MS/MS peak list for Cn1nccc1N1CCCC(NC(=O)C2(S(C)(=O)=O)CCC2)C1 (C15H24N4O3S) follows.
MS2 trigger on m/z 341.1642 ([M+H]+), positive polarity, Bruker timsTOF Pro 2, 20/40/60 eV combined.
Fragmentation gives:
96.056 3
108.056 4
110.072 14
122.072 3
123.082 4
124.087 5
136.087 4
148.087 3
150.098 4
162.103 4
163.111 16
164.118 24
165.117 5
207.125 4
261.172 3
341.166 100
